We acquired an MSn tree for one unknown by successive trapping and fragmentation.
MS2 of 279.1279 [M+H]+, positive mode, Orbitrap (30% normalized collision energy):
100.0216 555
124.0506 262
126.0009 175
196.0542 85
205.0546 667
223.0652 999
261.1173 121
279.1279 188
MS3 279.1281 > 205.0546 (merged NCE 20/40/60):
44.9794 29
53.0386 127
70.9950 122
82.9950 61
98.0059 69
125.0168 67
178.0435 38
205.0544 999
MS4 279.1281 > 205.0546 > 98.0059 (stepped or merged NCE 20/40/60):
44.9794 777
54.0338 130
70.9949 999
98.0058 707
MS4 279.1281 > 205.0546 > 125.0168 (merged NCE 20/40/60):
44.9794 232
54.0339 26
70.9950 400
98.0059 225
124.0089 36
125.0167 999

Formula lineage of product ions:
C13H19N4OS+ -(C4H10O)-> C9H9N4S+ -(C5H5N3)-> C4H4NS+
C13H19N4OS+ -(C4H10O)-> C9H9N4S+ -(C4H4N2)-> C5H5N2S+
- MolecularFormula: C13H18N4OS
- Give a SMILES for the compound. s1cnc(C)c1C(=O)Nc1cc(C)n(C(C)CC)n1
